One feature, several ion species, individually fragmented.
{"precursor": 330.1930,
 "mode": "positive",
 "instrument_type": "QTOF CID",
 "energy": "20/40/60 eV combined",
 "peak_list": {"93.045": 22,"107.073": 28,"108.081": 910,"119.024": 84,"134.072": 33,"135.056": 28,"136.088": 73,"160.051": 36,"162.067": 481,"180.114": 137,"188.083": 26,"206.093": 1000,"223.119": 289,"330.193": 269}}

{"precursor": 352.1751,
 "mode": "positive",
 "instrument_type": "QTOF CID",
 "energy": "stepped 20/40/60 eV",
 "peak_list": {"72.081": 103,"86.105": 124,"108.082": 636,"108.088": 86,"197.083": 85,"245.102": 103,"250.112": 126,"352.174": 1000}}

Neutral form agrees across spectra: 329.1857 from 330.1930 as [M+H]+; 329.1859 from 352.1751 as [M+Na]+.
Identify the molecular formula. C17H23N5O2. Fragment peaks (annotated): from the [M+Na]+ precursor, 245.102 C10H14N4NaO2+; 197.083 C11H9N4+; 108.082 C7H10N+; 72.081 C4H10N+. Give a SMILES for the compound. c1nc(N2CCOCC2)ccc1NC(=O)NCc1ccc(C)n1C.
